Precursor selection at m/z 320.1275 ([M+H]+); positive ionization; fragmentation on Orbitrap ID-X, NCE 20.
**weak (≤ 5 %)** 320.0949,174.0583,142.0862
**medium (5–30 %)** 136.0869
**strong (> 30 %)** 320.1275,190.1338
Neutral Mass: 319.1200
Precursor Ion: C15H19ClN5O+
Fragments: 190.1338 C11H16N3+; 136.0869 C7H10N3+
Formula: C15H18ClN5O
Rdbe: 9
Groups: piperidine, pyrimidine, aryl chloride
Smiles: Cc1cc(N2CCC(Oc3ncc(Cl)cn3)CC2)nc(C)n1
